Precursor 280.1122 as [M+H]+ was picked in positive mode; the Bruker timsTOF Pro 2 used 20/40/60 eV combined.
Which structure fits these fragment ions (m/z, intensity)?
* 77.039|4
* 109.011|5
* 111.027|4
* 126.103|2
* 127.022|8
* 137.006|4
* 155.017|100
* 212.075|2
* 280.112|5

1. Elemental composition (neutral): C13H17N3O2S
2. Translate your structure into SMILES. Cc1sc(C(=O)O)cc1CN(C)CCn1cccn1
